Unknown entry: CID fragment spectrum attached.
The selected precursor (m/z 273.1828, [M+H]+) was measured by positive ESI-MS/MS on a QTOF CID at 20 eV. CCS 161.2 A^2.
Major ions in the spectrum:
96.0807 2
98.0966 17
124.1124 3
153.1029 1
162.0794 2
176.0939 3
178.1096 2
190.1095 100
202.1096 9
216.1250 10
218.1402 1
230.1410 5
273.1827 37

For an [M+H]+ ion, the uncharged species has mass 273.1828 - 1.0073 = 272.1755 Da.
Filtering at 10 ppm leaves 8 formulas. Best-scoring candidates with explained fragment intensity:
C11H21FN6O -2.1 ppm, 16%
C14H20N6 +2.1 ppm, 98%
C13H24N2O4 +7.0 ppm, 16%
C14H20N6 accounts for the largest share of fragment intensity and is selected (+2.1 ppm, RDBE 8).
Observed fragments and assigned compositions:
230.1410 C12H16N5+, loss of C2H5N
216.1250 C11H14N5+, loss of C3H7N
202.1096 C10H12N5+, loss of C4H9N
190.1095 C9H12N5+, loss of C5H9N
176.0939 C8H10N5+, loss of C6H11N
98.0966 C6H12N+, loss of C8H9N5
Proposed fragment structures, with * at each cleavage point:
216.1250 *CCCN(CC*)c1ncnc2c1cnn2C
Correct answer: Cn1ncc2c(N3CCCN(C4CC4)CC3)ncnc21 with formula C14H20N6
